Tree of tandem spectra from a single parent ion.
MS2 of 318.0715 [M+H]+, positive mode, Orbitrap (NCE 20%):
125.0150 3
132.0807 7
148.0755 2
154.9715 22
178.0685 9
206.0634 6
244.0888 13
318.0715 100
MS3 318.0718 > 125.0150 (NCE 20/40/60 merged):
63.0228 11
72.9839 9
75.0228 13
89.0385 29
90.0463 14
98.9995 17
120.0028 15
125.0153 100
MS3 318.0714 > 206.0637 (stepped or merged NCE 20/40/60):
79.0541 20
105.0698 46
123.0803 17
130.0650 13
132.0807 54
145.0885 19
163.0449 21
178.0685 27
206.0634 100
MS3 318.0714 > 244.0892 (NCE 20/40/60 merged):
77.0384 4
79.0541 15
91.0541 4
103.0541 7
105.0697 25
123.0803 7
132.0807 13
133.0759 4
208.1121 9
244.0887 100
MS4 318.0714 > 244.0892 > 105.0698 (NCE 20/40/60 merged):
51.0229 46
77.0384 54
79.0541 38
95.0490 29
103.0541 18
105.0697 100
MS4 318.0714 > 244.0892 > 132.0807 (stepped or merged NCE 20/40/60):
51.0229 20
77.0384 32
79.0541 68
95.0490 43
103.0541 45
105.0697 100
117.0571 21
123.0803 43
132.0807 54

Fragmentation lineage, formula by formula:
C17H17ClNOS+ -(C10H11NOS)-> C7H6Cl+
C17H17ClNOS+ -(C6H5Cl)-> C11H12NOS+
C17H17ClNOS+ -(C2H2OS)-> C15H15ClN+ -(C7H6ClN)-> C8H9+
C17H17ClNOS+ -(C2H2OS)-> C15H15ClN+ -(C6H5Cl)-> C9H10N+
What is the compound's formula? C17H16ClNOS. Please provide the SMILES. Cc1cc(C)cc(N2C(=O)CSC2c2ccccc2Cl)c1.
